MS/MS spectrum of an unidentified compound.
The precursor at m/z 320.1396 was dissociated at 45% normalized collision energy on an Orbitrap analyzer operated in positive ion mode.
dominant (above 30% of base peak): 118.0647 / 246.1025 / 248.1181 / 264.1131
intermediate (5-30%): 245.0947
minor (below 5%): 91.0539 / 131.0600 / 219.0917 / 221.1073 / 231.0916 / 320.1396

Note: [M+H]+ assumed; M = 320.1396 - 1.0073 = 319.1323 Da.
How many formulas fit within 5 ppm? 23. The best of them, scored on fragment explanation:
C10H19FN7O2P +0.4 ppm, 100%
C19H17N3O2 +0.8 ppm, 100%
C9H15F2N9O2 +2.0 ppm, 100%
C11H21N5O4S +2.8 ppm, 99%
Equal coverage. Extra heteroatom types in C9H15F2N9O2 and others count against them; C19H17N3O2 stands (+0.8 ppm, RDBE 13).
MS2 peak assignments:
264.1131 C16H14N3O+, loss of C3H4O
248.1181 C16H14N3+, loss of C3H4O2
246.1025 C16H12N3+, loss of C3H6O2
231.0916 C16H11N2+, loss of C3H7NO2
118.0647 C8H8N+, loss of C11H10N2O2
Substructures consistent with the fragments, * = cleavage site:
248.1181 *c1nc(N2CCc3ccccc32)c2ccccc2n1
246.1025 *c1nc(N2CCc3ccccc32)c2ccccc2n1
118.0647 *N1CCc2ccccc21
The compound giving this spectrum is ethyl 4-(2,3-dihydro-1H-indol-1-yl)quinazoline-2-carboxylate, C19H17N3O2, SMILES CCOC(=O)c1nc(N2CCc3ccccc32)c2ccccc2n1.
